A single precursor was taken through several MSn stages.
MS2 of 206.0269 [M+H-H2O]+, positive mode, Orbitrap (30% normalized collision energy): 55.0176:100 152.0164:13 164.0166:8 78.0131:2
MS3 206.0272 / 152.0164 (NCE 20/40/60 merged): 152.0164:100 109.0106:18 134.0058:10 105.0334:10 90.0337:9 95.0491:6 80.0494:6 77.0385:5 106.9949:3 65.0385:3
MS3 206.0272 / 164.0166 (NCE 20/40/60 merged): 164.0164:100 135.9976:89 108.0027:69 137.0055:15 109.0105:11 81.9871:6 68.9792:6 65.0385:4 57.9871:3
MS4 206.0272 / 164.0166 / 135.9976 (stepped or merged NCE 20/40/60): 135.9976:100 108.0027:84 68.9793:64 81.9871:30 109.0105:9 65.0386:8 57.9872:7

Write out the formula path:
C10H8NO2S+, minus C3H2O gives C7H6NOS+
C10H8NO2S+, minus C2H2O gives C8H6NOS+, minus CH2N gives C7H4OS+
FORMULA: C10H9NO3S
SMILES: O=C(O)CCn1sc2ccccc2c1=O
